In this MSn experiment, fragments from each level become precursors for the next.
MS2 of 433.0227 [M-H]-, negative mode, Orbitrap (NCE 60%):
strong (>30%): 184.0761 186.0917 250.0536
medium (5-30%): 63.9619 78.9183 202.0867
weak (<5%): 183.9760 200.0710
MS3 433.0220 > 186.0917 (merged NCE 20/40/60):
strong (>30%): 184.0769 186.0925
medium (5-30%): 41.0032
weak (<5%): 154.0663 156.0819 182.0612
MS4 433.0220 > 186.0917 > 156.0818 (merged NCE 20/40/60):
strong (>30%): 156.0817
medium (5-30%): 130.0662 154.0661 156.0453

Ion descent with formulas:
C19H18BrN2O3S- -(C7H6BrNO2S)-> C12H12NO- -(CH2O)-> C11H10N-
{"formula": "C19H19BrN2O3S", "smiles": "O=C1CCc2cc(S(=O)(=O)Nc3ccc(Br)cc3C)cc3c2N1CCC3"}
